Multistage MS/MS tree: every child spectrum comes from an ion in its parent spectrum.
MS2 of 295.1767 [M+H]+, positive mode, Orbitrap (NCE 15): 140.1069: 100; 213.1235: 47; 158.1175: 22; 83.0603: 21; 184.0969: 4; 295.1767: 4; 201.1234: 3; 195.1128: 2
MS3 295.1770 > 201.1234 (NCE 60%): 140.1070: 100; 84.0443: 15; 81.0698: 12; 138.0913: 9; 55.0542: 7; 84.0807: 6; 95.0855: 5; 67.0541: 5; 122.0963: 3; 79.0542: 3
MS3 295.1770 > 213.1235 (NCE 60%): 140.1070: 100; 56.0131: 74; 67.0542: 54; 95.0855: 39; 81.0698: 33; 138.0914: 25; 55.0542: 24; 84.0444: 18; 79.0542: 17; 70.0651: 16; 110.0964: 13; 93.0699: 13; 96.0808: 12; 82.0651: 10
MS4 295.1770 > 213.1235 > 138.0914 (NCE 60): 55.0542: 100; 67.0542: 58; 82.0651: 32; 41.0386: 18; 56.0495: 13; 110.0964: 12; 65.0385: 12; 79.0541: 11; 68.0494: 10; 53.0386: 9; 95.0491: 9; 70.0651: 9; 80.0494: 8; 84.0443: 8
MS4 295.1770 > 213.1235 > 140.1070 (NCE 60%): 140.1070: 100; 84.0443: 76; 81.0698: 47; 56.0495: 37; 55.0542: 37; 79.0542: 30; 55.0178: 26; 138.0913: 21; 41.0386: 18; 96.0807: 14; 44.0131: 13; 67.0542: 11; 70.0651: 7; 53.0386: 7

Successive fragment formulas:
C14H23N4O3+ -(C5H6N2)-> C9H17N2O3+
C14H23N4O3+ -(C4H6N2)-> C10H17N2O3+ -(C2H5NO2)-> C8H12NO+
C14H23N4O3+ -(C4H6N2)-> C10H17N2O3+ -(C2H3NO2)-> C8H14NO+
{"formula": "C14H22N4O3", "smiles": "Cc1[nH]ncc1CNC(=O)N1CCCCC1CCC(=O)O"}
